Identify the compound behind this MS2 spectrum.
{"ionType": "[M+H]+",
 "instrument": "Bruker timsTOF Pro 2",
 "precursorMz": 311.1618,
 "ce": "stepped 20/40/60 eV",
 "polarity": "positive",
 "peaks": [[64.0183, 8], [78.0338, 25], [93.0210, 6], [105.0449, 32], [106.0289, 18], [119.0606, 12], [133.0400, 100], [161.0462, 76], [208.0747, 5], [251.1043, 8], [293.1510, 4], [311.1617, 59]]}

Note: [M+H]+ assumed; M = 311.1618 - 1.0073 = 310.1545 Da.
Entry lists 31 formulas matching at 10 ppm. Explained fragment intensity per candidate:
C16H18N6O +1.0 ppm, 100%
C13H19FN6O2 -2.7 ppm, 94%
C14H23N4O2P -4.3 ppm, 94%
C15H22N2O5 +5.3 ppm, 70%
C13H22N6OS -9.9 ppm, 94%
Best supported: C16H18N6O, mass error +1.0 ppm, RDBE 11.
Given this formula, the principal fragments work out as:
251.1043 C13H11N6+, loss of C3H8O
161.0462 C7H5N4O+, loss of C9H14N2
133.0400 C7H5N2O+, loss of C9H14N4
119.0606 C7H7N2+, loss of C9H12N4O
105.0449 C6H5N2+, loss of C10H14N4O
All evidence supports C16H18N6O with the connectivity CCCNc1ccccc1NC(=O)c1cnc2c(c1)nnn2C.
